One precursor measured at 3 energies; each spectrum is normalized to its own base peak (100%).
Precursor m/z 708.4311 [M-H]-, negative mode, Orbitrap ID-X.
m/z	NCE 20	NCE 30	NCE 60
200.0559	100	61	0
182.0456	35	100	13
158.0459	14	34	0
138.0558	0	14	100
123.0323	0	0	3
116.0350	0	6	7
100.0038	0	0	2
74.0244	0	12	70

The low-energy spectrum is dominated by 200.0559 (C8H10NO5-), the high-energy spectrum by 138.0558 (C7H8NO2-).
Question: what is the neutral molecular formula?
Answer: C38H63NO11
Question: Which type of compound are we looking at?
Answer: Prenol lipids / Triterpenoids
Question: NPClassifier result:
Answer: Terpenoids; Triterpenoids; Lanostane, Tirucallane and Euphane triterpenoids
Question: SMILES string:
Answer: CC(O)(CC(=O)NCC(=O)O)CC(=O)OC1C(O)CC2(C)C3=C(CCC2C1(C)C)C1(C)CCC(C(CO)CCC(O)C(C)(C)O)C1(C)C(O)C3
Question: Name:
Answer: Fasciculic acid C
Question: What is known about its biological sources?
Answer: Hypholoma fasciculare
